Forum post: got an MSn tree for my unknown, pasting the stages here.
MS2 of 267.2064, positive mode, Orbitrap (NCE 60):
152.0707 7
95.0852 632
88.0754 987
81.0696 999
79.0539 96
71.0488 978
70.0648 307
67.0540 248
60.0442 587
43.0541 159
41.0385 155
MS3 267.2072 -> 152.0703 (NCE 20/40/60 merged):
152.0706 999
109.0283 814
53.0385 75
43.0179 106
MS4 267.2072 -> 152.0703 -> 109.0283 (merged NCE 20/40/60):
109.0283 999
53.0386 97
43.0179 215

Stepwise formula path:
C15H27N2O2+ -(C7H17N)-> C8H10NO2+ -(C2H5N)-> C6H5O2+
Question: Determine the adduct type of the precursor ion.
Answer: [M+H]+
Question: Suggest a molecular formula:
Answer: C15H26N2O2
Question: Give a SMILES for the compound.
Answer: O=C(NC1CCOC1)NC1CCC2CCCCC2C1
